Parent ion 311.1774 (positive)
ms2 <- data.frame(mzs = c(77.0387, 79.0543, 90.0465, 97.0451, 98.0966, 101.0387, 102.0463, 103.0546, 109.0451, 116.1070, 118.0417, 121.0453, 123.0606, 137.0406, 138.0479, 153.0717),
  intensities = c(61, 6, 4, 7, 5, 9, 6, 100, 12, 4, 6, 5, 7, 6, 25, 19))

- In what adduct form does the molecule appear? [M+H]+
- Possible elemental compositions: C17H27O3P (+1.1 ppm), C16H23FN2O3 (+2.7 ppm), C19H22N2O2 (+6.4 ppm), C24H22 (-6.5 ppm), C11H21F3N6O (-8.9 ppm); 26 CHNOPSFCl formulas within 10 ppm
- Assigned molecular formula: C16H23FN2O3
- Diagnostic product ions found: 109.0451 = fluorobenzyl; 77.0387 = phenyl
- How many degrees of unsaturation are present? 6
- Candidate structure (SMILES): c1(C(C)NC(=O)N2CCC(CO)CC2)c(F)cccc1OC
- MS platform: Bruker timsTOF Pro 2
- CE: 60 eV
- CCS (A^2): 173.0
